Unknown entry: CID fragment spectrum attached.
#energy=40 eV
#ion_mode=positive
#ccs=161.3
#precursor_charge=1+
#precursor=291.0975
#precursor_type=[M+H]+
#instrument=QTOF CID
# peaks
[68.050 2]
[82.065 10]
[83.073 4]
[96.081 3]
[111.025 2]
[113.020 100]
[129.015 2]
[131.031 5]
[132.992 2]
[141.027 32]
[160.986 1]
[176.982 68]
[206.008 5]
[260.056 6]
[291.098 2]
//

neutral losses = CH5N (methylamine) to 260.056
formula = C12H16F2N2O2S
rdbe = 5
smiles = CNCC1CCN(S(=O)(=O)c2ccc(F)c(F)c2)C1
name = {[1-(3,4-difluorobenzenesulfonyl)pyrrolidin-3-yl]methyl}(methyl)amine
